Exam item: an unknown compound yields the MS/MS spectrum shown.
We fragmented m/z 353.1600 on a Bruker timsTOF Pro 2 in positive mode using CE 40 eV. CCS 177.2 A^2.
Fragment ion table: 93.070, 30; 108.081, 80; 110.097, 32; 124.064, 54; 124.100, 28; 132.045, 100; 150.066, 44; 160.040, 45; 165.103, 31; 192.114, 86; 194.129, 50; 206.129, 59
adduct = [M+H]+
formula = C19H20N4O3
smiles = Cc1noc(C23CCCC2CN(C(=O)COc2ccccc2C#N)C3)n1
